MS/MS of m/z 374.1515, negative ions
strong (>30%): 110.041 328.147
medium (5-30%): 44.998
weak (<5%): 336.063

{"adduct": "[M+HCOO]-", "candidate_formulas": "C10H24FN5O4S (0.0 ppm), C8H18F3N9O2 (-0.8 ppm), C21H19N3O (+1.5 ppm), C18H20FN3O2 (-2.0 ppm), C12H26Cl2FN5 (-5.0 ppm); 22 CHNOPSFCl formulas within 5 ppm", "formula": "C18H20FN3O2", "smiles": "COc1ccccc1N1CCC(NC(=O)Nc2cccc(F)c2)C1", "instrument": "Orbitrap ID-X", "collision_energy": "20% (normalized)"}
